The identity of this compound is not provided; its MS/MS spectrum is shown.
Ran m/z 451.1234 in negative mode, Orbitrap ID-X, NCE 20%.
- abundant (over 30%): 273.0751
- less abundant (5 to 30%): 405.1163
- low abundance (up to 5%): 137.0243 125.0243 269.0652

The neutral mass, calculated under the [M+HCOO]- assumption, is 451.1234 - 44.9982 = 406.1252 Da.
5 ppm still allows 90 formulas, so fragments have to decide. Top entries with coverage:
C19H17F3N4O3 -0.2 ppm, 100%
C17H14N10O3 +0.4 ppm, 100%
C20H22O9 -2.9 ppm, 100%
Result: C20H22O9 (-2.9 ppm, RDBE 10). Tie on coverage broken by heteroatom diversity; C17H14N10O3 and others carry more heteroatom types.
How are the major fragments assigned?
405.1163 C20H21O9-, loss of formic acid from the adduct (CH2O2)
273.0751 C15H13O5-, loss of C6H10O6
137.0243 C7H5O3-, loss of C14H18O8
Fragment-to-structure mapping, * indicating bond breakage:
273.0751 *Oc1cc(O)c2c(c1)OC(c1ccc(O)cc1)C(O)C2
Structural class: Flavonoids / Flavonoid glycosides
Best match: Oc1cc(OC2OC(CO)C(O)C2O)cc2c1CC(O)C(c1ccc(O)cc1)O2 [C20H22O9]
